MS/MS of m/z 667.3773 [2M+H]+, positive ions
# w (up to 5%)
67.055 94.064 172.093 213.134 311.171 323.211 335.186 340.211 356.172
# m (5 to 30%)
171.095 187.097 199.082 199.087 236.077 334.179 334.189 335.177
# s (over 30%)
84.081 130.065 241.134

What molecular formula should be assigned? C21H23N3O
Top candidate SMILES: O=C(Cc1c[nH]c2ccccc12)N1CCC(Nc2ccccc2)CC1
Name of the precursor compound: 2-(1H-indol-3-yl)-1-[4-(phenylamino)piperidin-1-yl]ethan-1-one
Instrument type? Bruker timsTOF Pro 2
Which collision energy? 60 eV
